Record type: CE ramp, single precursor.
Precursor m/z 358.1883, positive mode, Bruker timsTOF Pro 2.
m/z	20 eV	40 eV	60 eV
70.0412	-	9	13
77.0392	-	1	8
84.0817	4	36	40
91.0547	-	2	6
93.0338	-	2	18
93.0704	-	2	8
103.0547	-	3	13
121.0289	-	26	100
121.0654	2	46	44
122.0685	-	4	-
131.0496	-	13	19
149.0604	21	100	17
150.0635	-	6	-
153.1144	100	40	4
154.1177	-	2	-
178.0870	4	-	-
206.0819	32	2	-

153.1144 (C7H13N4+) rules the low-energy spectrum, and 121.0289 (C7H5O2+) rules the high-energy one.
- By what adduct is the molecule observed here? [M+H]+
- Label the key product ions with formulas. 206.0819 C11H12NO3+; 153.1144 C7H13N4+; 149.0604 C9H9O2+; 131.0496 C9H7O+; 121.0654 C8H9O+; 121.0289 C7H5O2+; 103.0547 C8H7+; 93.0338 C6H5O+
- Which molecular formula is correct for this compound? C18H23N5O3
- Suggested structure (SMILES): CCOc1ccccc1C(=O)NCC(=O)N1CCCCC1c1nc[nH]n1
